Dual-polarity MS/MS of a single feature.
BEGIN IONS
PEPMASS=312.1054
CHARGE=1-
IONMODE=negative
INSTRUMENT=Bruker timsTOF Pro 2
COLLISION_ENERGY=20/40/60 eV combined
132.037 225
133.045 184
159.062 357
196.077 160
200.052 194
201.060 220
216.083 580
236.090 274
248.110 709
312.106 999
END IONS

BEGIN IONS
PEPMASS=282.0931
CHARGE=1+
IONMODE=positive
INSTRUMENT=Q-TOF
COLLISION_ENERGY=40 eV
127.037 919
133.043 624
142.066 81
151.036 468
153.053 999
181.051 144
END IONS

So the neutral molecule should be 313.1127 from 312.1054 as [M-H]-, 313.1120 from 282.0931 as [M+H-CH3OH]+.
Q: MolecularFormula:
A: C15H17F2NO4
Q: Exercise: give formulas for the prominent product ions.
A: from the [M-H]- precursor, 236.090 C13H12F2NO-, 216.083 C13H11FNO-, 201.060 C12H8FNO-, 200.052 C12H7FNO-, 132.037 C9H5F-
Q: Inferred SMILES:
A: C(C(=O)O)N(CCOC)C(=O)C1CC1c1c(F)cccc1F
